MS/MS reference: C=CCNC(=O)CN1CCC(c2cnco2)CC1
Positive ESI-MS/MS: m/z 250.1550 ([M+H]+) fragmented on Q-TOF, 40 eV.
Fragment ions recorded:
mz <- c(67.055, 70.066, 82.030, 94.029, 94.066, 95.050, 96.081, 110.097, 122.061, 137.108, 138.092, 165.103)
intensity <- c(7, 15, 10, 7, 3, 11, 2, 4, 28, 3, 5, 100)
CCS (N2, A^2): 162.9
